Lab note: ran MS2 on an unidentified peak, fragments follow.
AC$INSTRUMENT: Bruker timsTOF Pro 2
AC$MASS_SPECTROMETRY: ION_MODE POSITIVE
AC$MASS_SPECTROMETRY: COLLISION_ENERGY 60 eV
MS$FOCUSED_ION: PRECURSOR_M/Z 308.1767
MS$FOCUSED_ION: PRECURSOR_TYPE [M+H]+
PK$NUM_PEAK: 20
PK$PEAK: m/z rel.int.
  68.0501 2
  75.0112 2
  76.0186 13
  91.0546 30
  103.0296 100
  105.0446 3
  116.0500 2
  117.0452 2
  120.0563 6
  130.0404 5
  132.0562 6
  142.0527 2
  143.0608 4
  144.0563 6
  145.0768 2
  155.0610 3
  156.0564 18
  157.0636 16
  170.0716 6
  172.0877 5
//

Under [M+H]+, neutral M equals 308.1767 - 1.0073 = 307.1694 Da.
Formula: C19H21N3O, +3.1 ppm, RDBE 11 (one of 15 candidates at 10 ppm).
Formulas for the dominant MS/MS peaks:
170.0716 C10H8N3+, loss of C9H14O
157.0636 C11H9O+, loss of C8H13N3
156.0564 C9H6N3+, loss of C10H16O
144.0563 C8H6N3+, loss of C11H16O
132.0562 C7H6N3+, loss of C12H16O
120.0563 C6H6N3+, loss of C13H16O
103.0296 C6H3N2+, loss of C13H19NO
91.0546 C7H7+, loss of C12H15N3O; benzyl/tropylium
76.0186 C5H2N+, loss of C14H20N2O
Correct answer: N#Cc1ccc(N2CCC(OCCCc3ccccc3)C2)nc1 with formula C19H21N3O
Isomeric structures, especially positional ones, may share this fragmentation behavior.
